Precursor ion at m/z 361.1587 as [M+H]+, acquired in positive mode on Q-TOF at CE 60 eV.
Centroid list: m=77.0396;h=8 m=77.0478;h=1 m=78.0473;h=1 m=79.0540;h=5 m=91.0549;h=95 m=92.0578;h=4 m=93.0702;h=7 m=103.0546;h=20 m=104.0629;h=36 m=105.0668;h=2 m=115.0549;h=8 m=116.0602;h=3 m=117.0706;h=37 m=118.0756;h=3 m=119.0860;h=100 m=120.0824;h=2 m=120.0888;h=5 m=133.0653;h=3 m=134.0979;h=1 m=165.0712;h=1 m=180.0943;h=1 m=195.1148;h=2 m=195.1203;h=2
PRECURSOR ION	C19H25N2O3S+
DIAGNOSTIC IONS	91.0549 = benzyl/tropylium; 77.0396 = phenyl
FORMULA	C19H24N2O3S
RDBE	9
GROUPS	amide, sulfonamide, benzene ring
SMILES	C(=O)(CCc1ccc(S(=O)(=O)NC)cc1)NCc1ccc(CC)cc1
